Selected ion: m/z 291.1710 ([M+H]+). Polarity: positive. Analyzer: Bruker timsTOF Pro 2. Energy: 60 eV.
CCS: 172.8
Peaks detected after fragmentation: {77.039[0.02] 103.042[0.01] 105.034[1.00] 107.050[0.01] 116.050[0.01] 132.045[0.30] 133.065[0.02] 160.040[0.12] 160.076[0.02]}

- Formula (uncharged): C16H22N2O3
- Major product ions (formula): 160.040 C9H6NO2+, 132.045 C8H6NO+
- State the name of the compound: 6-ethoxy-N-(2-hydroxyethyl)-N-propyl-1H-indole-2-carboxamide
- Assigned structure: CCCN(CCO)C(=O)c1cc2ccc(OCC)cc2[nH]1
